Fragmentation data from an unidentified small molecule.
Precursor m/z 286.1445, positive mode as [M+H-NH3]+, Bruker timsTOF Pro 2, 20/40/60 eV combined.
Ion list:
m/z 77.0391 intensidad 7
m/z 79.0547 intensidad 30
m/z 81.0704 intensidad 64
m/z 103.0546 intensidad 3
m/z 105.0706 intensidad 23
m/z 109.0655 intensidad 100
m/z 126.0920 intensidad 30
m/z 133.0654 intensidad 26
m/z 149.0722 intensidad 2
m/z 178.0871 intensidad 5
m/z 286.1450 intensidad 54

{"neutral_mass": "302.1630", "precursor_ion": "C17H20NO3+", "fragments": "178.0871 C10H12NO2+; 133.0654 C9H9O+; 126.0920 C7H12NO+; 109.0655 C7H9O+; 105.0706 C8H9+; 81.0704 C6H9+; 79.0547 C6H7+; 77.0391 C6H5+", "diagnostic_ions": "77.0391 = phenyl", "formula": "C17H22N2O3", "rdbe": "8", "groups": "amide; benzene ring", "smiles": "N(C(=O)C1CCOc2ccccc21)C1CCCCC1C(N)=O"}
